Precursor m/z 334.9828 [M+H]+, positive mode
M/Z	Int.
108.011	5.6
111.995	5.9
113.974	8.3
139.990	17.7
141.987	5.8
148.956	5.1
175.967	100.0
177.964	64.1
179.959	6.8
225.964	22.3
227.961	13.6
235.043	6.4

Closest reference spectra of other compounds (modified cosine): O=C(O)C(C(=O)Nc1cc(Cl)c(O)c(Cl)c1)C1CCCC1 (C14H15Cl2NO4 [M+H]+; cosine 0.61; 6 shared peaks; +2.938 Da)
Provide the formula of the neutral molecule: C9H10Cl2F2N2O3S
Connectivity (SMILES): CN(C)S(=O)(=O)Nc1cc(Cl)c(OC(F)F)c(Cl)c1
Instrument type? Bruker timsTOF Pro 2
Energy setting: stepped 20/40/60 eV
CCS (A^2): 167.0
